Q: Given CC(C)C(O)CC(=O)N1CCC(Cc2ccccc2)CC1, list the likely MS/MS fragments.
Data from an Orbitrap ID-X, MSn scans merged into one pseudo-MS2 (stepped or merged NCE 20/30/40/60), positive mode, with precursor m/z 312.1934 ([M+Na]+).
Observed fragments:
large (> 30 %):
176.107; 312.194
medium (5–30 %):
91.054; 95.049; 148.076
small (≤ 5 %):
77.039; 121.065
